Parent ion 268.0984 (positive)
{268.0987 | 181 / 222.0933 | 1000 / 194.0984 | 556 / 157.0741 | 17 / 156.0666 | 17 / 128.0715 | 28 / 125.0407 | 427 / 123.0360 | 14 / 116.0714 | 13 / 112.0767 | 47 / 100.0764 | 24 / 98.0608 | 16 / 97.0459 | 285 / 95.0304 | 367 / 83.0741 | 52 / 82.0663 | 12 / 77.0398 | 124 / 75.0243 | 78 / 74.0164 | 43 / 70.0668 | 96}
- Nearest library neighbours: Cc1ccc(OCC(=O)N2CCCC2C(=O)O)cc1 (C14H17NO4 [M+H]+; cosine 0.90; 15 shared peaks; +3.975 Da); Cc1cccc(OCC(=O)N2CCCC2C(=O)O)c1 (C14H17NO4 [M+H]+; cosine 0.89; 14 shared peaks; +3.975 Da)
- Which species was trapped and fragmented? [M+H]+
- Identify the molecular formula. C13H14FNO4
- Assign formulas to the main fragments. 222.0933 C12H13FNO2+, 194.0984 C11H13FNO+, 125.0407 C7H6FO+
- What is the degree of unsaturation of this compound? 7
- Inferred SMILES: O=C(O)C1CCCN1C(=O)COc1ccccc1F
- MS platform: Bruker timsTOF Pro 2
- Collision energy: 20/40/60 eV combined
- Collision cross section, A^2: 157.4
